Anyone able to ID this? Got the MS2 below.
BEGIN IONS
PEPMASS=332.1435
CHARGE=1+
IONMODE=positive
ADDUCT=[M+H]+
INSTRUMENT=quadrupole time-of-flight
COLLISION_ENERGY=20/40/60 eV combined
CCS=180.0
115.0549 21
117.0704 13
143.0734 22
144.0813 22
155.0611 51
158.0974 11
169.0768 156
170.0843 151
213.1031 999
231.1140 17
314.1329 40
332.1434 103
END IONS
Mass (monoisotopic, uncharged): 331.1354. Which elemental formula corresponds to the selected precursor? C17H22N3O2S+. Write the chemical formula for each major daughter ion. 213.1031 C13H13N2O+, 170.0843 C11H10N2+, 169.0768 C11H9N2+. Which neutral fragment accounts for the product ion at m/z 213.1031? C4H9NOS. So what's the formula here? C17H21N3O2S. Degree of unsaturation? 9. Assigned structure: Cc1cc(C)cc(-n2nc(C(=O)N3CCS(=O)CC3)cc2C)c1.
